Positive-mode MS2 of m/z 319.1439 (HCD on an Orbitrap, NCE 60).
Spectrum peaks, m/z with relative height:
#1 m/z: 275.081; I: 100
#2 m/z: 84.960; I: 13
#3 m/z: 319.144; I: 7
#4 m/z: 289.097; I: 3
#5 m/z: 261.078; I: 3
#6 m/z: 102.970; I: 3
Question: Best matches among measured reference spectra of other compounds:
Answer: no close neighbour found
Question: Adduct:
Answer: [M+H]+
Question: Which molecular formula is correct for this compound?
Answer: C20H18N2O2
Question: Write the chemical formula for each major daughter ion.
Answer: 289.097 C18H13N2O2+, 275.081 C17H11N2O2+
Question: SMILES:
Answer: CCN(CC)c1ccc2nc3c4ccccc4c(=O)cc-3oc2c1
Question: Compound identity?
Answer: Nile red
